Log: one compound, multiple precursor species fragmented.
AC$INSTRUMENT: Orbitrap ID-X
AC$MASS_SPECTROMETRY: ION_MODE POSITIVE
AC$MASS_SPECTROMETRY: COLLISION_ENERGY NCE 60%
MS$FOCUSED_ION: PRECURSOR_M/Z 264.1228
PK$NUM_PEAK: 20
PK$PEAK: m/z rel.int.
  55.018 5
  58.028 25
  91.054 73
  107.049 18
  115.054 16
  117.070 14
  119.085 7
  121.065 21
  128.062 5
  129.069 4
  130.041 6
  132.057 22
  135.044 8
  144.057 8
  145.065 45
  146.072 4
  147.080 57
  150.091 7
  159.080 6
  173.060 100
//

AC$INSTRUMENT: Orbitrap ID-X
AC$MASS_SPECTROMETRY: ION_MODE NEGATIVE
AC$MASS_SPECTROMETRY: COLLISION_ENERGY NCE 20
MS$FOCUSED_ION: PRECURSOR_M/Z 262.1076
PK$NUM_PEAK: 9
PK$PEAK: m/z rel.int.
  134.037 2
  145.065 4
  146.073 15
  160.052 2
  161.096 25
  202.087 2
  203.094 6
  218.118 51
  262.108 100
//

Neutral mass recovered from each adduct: 263.1155 from 264.1228 as [M+H]+, 263.1149 from 262.1076 as [M-H]-.
- Which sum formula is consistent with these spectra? C14H17NO4
- Top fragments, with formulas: from the [M-H]- precursor, 218.118 C13H16NO2-, 203.094 C12H13NO2-, 161.096 C11H13O-, 146.073 C10H10O-, 145.065 C10H9O-
- Compound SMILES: COc1ccc(C2C(C(=O)O)CCC(=O)N2C)cc1
